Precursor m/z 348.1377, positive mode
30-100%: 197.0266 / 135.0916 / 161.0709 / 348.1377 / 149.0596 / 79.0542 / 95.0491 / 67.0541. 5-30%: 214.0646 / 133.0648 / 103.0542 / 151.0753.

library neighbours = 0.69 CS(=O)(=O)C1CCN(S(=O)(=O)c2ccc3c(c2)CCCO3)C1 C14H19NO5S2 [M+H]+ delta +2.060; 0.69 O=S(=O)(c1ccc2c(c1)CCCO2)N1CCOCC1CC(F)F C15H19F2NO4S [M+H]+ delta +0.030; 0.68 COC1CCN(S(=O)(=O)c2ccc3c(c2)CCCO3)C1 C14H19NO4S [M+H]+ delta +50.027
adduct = [M+H]+
formula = C17H21N3O3S
smiles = CC1Cc2cc(S(=O)(=O)NC3CC(Cn4cccn4)C3)ccc2O1
instrument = Orbitrap ID-X, MSn scans merged into one pseudo-MS2
collision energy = merged NCE 20/30/40/60
